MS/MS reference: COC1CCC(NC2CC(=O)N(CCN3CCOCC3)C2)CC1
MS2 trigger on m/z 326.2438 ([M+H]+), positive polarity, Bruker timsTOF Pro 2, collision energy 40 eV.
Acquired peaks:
above 30% of base peak: 110.060 [C6H8NO+],239.176 [C13H23N2O2+]. 5-30%: 81.070 [C6H9+],82.067 [C5H8N+],85.077 [C4H9N2+],100.076 [C5H10NO+],114.092 [C6H12NO+],120.081 [C8H10N+],127.087 [C6H11N2O+],165.139 [C10H17N2+],197.165 [C11H21N2O+],207.149 [C12H19N2O+]. below 5%: 68.050 [C4H6N+],79.055 [C6H7+],111.080 [C7H11O+],112.076 [C6H10NO+],148.113 [C10H14N+],197.129 [C10H17N2O2+],326.245 [C17H32N3O3+].
Ion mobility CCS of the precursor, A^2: 184.3
